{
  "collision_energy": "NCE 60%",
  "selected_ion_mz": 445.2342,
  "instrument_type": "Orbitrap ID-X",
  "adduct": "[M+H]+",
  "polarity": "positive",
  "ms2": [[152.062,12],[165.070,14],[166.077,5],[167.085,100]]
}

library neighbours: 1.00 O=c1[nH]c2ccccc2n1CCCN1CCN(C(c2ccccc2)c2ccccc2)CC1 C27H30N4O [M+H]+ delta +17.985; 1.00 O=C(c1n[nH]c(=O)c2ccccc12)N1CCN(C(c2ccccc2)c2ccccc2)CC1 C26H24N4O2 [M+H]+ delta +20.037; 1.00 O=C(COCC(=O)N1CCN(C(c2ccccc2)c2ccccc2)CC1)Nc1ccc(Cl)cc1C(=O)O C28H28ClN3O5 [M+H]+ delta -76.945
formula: C25H28N6O2
precursor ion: C25H29N6O2+
smiles: Cn1c(=O)c2[nH]c(CN3CCN(C(c4ccccc4)c4ccccc4)CC3)nc2n(C)c1=O
